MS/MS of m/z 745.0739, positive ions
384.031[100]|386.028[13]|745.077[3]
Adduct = [2M+Na]+
Formula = C15H14F3NO2S2
Instrument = Bruker timsTOF Pro 2
Collision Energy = 20 eV
Ccs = 248.7
